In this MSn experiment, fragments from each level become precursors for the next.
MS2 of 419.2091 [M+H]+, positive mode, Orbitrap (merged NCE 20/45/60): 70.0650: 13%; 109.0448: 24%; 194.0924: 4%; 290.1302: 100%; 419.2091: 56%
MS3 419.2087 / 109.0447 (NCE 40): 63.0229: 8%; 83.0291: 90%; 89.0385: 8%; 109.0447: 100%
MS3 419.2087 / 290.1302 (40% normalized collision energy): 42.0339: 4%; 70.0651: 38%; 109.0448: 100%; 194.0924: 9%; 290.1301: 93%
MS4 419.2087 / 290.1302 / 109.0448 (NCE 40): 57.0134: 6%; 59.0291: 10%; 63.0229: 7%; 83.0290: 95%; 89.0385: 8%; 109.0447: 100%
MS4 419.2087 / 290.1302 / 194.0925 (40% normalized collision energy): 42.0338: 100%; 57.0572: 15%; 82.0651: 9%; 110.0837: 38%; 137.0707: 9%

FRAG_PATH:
C21H28FN4O4+, minus C14H22N4O4 gives C7H6F+
C21H28FN4O4+, minus C6H11NO2 gives C15H17FN3O2+, minus C8H11N3O2 gives C7H6F+
C21H28FN4O4+, minus C6H11NO2 gives C15H17FN3O2+, minus C6H5F gives C9H12N3O2+
Which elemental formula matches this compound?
C21H27FN4O4
Compound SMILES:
O=C(CN1CCC2(CC1)NC(=O)N(Cc1ccc(F)cc1)C2=O)NCC1CCCO1
